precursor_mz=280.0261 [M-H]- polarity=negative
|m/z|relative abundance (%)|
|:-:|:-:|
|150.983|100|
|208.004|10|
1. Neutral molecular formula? C10H10F3NO3S
2. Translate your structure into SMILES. CN(CCC(=O)O)C(=O)c1ccsc1C(F)(F)F
3. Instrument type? Orbitrap ID-X
4. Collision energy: 30% (normalized)
